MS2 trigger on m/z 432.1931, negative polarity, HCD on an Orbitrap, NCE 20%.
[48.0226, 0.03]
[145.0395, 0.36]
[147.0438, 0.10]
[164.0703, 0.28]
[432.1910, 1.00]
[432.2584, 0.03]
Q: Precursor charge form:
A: [M-H]-
Q: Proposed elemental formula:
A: C25H27N3O4
Q: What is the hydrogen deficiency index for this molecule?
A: 14
Q: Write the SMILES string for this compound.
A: O=C(NC(Cc1ccccc1)C(=O)O)C1CCC(Cn2cnc3ccccc3c2=O)CC1
